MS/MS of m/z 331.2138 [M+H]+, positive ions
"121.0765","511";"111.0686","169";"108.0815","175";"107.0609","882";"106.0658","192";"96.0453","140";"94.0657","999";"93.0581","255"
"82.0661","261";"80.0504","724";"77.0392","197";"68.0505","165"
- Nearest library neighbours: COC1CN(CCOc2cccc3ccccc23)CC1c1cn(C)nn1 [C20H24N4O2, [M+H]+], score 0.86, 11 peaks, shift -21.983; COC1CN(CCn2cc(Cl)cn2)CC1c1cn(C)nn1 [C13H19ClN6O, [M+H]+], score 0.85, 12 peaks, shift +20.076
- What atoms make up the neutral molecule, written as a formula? C18H26N4O2
- Which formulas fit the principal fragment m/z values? 121.0765 C7H9N2+; 107.0609 C6H7N2+; 94.0657 C6H8N+; 82.0661 C5H8N+; 80.0504 C5H6N+
- SMILES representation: COC1CN(CCOc2cc(C)ccc2C)CC1c1cn(C)nn1
- MS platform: Bruker timsTOF Pro 2
- Energy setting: 60 eV
- Collision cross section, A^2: 184.6
